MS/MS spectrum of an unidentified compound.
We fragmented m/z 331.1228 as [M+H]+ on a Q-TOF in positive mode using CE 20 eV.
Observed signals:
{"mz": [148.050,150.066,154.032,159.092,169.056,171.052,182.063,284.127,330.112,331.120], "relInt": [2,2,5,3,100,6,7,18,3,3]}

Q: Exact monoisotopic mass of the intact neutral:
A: 330.1150
Q: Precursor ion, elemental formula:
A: C16H19N4O2S+
Q: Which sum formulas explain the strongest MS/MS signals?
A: 330.112 C16H18N4O2S+; 284.127 C15H16N4O2+; 182.063 C9H12NOS+; 154.032 C7H8NOS+
Q: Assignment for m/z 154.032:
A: C7H8NOS+
Q: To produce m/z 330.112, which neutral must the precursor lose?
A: H
Q: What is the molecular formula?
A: C16H18N4O2S
Q: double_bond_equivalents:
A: 10
Q: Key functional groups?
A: methoxy, aniline nitrogen, thioether, benzene ring, pyrazole
Q: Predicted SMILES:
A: COc1cc(SC)ccc1NCc1cc(-c2cnn(C)c2)no1
